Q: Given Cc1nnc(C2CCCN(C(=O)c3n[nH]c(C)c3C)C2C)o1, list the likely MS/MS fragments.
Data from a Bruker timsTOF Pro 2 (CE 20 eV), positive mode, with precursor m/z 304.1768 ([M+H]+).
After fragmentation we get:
m/z 123.0559|20 <C6H7N2O+>, 139.0871|7 <C7H11N2O+>, 165.1030|15 <C9H13N2O+>, 182.1295|100 <C9H16N3O+>, 304.1774|35 <C15H22N5O2+>.
